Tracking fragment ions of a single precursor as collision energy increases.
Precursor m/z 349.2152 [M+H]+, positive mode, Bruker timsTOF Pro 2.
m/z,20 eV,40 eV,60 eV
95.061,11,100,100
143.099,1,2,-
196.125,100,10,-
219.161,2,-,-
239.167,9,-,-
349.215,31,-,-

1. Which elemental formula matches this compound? C17H25FN6O
2. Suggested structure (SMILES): CN(Cc1noc(C2CC2)n1)CC1CC(F)CN1Cc1ccnn1C
